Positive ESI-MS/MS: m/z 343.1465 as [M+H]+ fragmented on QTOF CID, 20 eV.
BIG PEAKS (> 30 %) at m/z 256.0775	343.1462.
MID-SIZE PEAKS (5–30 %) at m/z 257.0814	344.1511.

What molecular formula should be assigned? C19H19FN2O3. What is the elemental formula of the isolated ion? C19H20FN2O3+. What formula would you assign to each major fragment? 256.0775 C15H11FNO2+. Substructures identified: amide, benzene ring, morpholine, aryl fluoride. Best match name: N-(3-fluoro-2-methylphenyl)-4-(morpholine-4-carbonyl)benzamide. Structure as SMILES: Cc1c(F)cccc1NC(=O)c1ccc(C(=O)N2CCOCC2)cc1.
